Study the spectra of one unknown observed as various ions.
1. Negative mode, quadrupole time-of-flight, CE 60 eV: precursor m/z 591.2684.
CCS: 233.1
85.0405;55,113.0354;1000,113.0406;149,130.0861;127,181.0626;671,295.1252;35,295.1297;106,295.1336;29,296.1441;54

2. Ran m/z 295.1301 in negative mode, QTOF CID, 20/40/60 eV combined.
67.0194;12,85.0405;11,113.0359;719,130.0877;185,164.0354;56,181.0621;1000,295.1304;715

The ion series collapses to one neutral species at 296.1378 from 591.2684 as [2M-H]-, 296.1374 from 295.1301 as [M-H]-.
{"formula": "C14H20N2O5", "fragments": "from the [2M-H]- precursor, 295.1297 C14H19N2O5-; 181.0626 C8H9N2O3-; 130.0861 C6H12NO2-; 113.0354 C4H5N2O2-; 85.0405 C3H5N2O-", "smiles": "CCCC(CNC(=O)C(C)NC(=O)c1ccco1)C(=O)O"}
